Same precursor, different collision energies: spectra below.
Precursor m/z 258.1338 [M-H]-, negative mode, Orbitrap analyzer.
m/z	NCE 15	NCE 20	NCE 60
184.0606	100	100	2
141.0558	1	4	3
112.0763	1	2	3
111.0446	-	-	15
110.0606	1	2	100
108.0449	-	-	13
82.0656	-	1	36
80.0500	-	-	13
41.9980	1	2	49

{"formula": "C12H21NO5", "smiles": "CC(C)(C)OC(=O)NC(C(=O)O)C1CCOCC1"}
